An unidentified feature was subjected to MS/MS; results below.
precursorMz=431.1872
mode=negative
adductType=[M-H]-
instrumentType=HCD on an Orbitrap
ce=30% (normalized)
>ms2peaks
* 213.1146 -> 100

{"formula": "C20H28N6O3S", "smiles": "CCS(=O)(=O)N1CCC(NC(=O)N2CCCC2c2nc(-c3ccccc3)n[nH]2)CC1"}
